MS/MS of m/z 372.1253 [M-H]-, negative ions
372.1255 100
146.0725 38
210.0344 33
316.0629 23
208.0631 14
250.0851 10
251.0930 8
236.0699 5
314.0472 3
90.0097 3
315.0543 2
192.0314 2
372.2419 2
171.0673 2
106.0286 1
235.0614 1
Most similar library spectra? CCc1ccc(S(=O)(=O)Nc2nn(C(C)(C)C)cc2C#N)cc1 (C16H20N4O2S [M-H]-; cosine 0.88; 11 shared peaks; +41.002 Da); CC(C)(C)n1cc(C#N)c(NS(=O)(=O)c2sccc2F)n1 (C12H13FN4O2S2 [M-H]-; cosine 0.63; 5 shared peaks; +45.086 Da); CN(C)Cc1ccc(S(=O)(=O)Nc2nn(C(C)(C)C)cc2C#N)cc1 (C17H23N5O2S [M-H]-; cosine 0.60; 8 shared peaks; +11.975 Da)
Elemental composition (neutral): C16H19N7O2S
Compound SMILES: Cc1nn(C)c2ncc(S(=O)(=O)Nc3nn(C(C)(C)C)cc3C#N)cc12
Name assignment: N-(1-tert-butyl-4-cyano-1H-pyrazol-3-yl)-1,3-dimethyl-1H-pyrazolo[3,4-b]pyridine-5-sulfonamide
Which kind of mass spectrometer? Bruker timsTOF Pro 2
Energy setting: stepped 20/40/60 eV
Collision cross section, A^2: 190.1
